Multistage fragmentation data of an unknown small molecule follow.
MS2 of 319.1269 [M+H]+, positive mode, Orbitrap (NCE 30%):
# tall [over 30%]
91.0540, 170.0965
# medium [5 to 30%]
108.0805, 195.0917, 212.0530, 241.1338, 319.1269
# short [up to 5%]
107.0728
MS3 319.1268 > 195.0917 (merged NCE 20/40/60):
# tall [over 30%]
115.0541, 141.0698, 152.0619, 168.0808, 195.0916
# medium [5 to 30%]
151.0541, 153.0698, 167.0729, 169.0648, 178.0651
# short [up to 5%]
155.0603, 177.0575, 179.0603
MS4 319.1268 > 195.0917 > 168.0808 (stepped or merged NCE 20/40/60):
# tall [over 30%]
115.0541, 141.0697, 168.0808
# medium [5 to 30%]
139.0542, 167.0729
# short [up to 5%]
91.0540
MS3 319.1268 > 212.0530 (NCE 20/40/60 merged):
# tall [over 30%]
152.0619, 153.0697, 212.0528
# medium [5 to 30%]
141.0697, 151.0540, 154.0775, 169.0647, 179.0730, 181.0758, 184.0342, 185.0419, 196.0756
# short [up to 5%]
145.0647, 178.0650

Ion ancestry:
C20H19N2S+ -(C7H9N)-> C13H10NS+
Formula: C20H18N2S
Smiles: S=C(NCc1ccccc1)Nc1ccc(-c2ccccc2)cc1
